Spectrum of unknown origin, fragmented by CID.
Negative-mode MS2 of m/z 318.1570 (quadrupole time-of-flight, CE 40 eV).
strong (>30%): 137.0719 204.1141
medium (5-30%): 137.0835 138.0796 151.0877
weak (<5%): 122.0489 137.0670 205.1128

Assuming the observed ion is [M-H]-, M is 318.1570 + 1.0073 = 319.1643 Da.
Taking C15H21N5O3 from the 20 candidates at 10 ppm (-0.5 ppm error, RDBE 8).
Product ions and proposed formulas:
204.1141 C11H14N3O-, loss of C4H6N2O2
151.0877 C8H11N2O-, loss of C7H9N3O2
137.0719 C7H9N2O-, loss of C8H11N3O2
Bond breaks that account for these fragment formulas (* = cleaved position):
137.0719 *C(=O)c1ccnn1CCC
Verdict: N-[4-(3-methyl-1,2,4-oxadiazol-5-yl)oxan-4-yl]-1-propyl-1H-pyrazole-5-carboxamide, formula C15H21N5O3, SMILES CCCn1nccc1C(=O)NC1(c2nc(C)no2)CCOCC1.
